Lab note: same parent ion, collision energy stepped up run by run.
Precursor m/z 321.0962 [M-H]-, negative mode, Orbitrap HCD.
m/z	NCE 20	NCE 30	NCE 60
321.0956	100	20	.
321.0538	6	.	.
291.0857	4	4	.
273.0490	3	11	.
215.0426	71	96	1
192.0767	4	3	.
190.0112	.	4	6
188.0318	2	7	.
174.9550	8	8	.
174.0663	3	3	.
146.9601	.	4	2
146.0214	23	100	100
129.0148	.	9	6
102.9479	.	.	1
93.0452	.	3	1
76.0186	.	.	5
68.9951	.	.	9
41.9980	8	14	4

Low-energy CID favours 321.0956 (C15H12F3N4O-), whereas high-energy CID favours 146.0214 (C6H3F3N-).
{"fragments": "146.0214 C6H3F3N-, 41.9980 CNO-", "formula": "C15H13F3N4O", "smiles": "O=C(NC1CN(c2ccccn2)C1)c1ccc(C(F)(F)F)nc1", "name": "N-[1-(pyridin-2-yl)azetidin-3-yl]-6-(trifluoromethyl)pyridine-3-carboxamide"}
